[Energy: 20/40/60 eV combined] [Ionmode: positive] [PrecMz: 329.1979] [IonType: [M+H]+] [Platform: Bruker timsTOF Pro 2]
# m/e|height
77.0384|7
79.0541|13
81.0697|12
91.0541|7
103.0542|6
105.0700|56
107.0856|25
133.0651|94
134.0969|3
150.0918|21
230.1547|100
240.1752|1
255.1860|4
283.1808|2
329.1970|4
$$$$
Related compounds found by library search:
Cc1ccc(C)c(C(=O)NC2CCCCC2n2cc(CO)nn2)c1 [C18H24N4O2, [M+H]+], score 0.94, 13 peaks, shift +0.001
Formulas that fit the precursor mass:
C18H24N4O2 (+2.1 ppm), C15H28ClF3N2 (+4.0 ppm), C13H24F4N4O (+6.1 ppm), C15H28N4O2S (-8.1 ppm); 29 CHNOPSFCl formulas within 10 ppm
Molecular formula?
C18H24N4O2
Exercise: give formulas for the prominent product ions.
230.1547 C15H20NO+; 150.0918 C9H12NO+; 133.0651 C9H9O+; 107.0856 C8H11+; 105.0700 C8H9+
Product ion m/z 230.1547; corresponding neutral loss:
C3H5N3O
Any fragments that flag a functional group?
77.0384 = phenyl
RDB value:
9
Candidate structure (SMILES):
Cc1cccc(C(=O)NC2CCCCC2n2cc(CO)nn2)c1C
